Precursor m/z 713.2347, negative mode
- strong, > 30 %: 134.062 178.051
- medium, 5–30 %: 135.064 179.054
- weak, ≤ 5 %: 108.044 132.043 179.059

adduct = [2M-H]-
formula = C19H19NO6
smiles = COc1ccc(CC(=O)N2CC(C(=O)O)Oc3ccccc32)cc1OC
instrument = Bruker timsTOF Pro 2
collision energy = 60 eV
ccs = 254.8
